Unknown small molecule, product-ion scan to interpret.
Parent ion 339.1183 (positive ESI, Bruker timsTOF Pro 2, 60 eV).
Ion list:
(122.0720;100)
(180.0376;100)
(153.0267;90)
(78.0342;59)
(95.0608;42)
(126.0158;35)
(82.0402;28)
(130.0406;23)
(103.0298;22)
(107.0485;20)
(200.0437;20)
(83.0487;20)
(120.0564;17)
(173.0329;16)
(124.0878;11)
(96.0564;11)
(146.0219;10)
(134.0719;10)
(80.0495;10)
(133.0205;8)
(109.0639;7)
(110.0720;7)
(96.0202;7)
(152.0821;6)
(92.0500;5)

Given [M+H]+, one obtains M = 339.1183 - 1.0073 = 338.1110 Da.
Elemental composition C14H13F3N6O (+2.2 ppm, RDBE 10), picked from 81 formulas within 10 ppm.
How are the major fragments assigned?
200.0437 C8H5F3N3+, loss of C6H9N3O
173.0329 C7H4F3N2+, loss of C7H10N4O
83.0487 C5H7O+, loss of C9H7F3N6
82.0402 C3H4N3+, loss of C11H10F3N3O
78.0342 C5H4N+, loss of C9H10F3N5O
Fragment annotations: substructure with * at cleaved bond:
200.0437 *CNc1nc(C(F)(F)F)ccc1C#N
173.0329 *c1nc(C(F)(F)F)ccc1C#N
83.0487 *CC1CCOC1*
82.0402 *C(*)c1ncn[nH]1
The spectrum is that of 2-({[(2S,3S)-2-(1H-1,2,4-triazol-5-yl)oxolan-3-yl]methyl}amino)-6-(trifluoromethyl)pyridine-3-carbonitrile, C14H13F3N6O, SMILES N#Cc1ccc(C(F)(F)F)nc1NCC1CCOC1c1ncn[nH]1.
A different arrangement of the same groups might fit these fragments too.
